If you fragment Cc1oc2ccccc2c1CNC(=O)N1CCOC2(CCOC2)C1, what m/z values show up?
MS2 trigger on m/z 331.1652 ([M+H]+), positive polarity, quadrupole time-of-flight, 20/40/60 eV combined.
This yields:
large [above 30% of base peak]: 145.066 170.082 199.109
medium [5-30%]: 83.050 115.055 142.087
small [below 5%]: 70.030 88.040 91.055 98.061 101.061 117.071 140.072 331.165
